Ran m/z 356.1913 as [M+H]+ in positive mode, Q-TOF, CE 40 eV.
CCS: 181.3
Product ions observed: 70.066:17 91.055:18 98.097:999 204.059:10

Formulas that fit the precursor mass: C15H28ClF2N3O2 (+0.6 ppm), C19H25N5S (+2.7 ppm), C15H25N5O5 (-4.4 ppm); 41 CHNOPSFCl formulas within 10 ppm
What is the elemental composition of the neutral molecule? C19H25N5S
Main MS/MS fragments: 98.097 C6H12N+
Proposed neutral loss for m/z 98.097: C13H14N4S
Rings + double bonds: 10
Structure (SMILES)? N#CCCCSc1nnc(CN2CCCCC2)n1Cc1ccccc1
